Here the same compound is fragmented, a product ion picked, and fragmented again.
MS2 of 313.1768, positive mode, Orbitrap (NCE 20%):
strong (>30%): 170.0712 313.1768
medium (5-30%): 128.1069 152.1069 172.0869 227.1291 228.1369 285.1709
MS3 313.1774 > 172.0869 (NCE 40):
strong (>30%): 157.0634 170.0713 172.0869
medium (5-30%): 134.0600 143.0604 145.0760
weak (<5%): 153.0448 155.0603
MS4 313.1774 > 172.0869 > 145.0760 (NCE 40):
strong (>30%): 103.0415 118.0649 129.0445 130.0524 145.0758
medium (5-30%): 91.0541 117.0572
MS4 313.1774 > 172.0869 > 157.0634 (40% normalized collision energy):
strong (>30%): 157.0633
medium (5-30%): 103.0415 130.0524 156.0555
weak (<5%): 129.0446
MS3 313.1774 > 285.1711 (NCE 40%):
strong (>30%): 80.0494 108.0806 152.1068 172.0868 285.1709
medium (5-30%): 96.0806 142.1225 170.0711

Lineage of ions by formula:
C16H21N6O+ -(N2)-> C16H21N4O+
Adduct: [M+H]+
Formula: C16H20N6O
Smiles: CC1CN(Cc2cn(-c3ccc4nc[nH]c4c3)nn2)CC(C)O1
